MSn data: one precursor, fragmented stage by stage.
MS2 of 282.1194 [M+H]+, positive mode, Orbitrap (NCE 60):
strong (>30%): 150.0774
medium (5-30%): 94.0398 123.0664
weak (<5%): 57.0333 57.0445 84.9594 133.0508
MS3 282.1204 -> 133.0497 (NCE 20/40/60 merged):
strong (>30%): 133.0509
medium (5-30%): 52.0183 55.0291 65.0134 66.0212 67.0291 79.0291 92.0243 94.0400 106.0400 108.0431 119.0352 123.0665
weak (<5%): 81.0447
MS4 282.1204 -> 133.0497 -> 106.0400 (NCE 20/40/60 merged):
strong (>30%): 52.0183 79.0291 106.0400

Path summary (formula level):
C11H16N5O4+ -(C6H7N5)-> C5H9O4+
{"formula": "C11H15N5O4", "name": "N6-Methyladenosine", "smiles": "CNc1ncnc2c1ncn2C1OC(CO)C(O)C1O"}
